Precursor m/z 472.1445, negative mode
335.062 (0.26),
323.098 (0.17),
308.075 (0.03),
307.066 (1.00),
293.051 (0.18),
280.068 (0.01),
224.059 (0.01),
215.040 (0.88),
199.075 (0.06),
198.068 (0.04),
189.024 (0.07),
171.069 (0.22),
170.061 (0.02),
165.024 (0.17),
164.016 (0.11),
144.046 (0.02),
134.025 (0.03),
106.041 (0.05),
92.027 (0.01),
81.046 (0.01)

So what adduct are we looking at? [M-H]-. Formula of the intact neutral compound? C25H23N5O3S. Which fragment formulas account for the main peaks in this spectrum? 307.066 C16H11N4OS-, 215.040 C10H7N4S-, 171.069 C11H9NO-. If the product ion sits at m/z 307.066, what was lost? C9H11NO2. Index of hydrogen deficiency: 17. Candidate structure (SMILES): COc1ccc(NC(=O)C2=C(C)Nc3nc(-c4cccs4)nn3C2c2ccccc2OC)cc1. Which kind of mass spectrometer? Orbitrap ID-X. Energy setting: NCE 60%.
